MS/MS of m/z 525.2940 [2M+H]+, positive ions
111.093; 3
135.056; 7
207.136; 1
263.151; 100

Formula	C13H18N4O2
Precursor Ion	C26H37N8O4+
Fragments	263.151 C13H19N4O2+, 135.056 C7H7N2O+
Smiles	CCC(=O)N1CCN(C(=O)c2cnn3c2CCC3)C1
Name	1-(3-{4H,5H,6H-pyrrolo[1,2-b]pyrazole-3-carbonyl}imidazolidin-1-yl)propan-1-one
Instrument	Bruker timsTOF Pro 2
Collision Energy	20 eV
Ccs	226.4
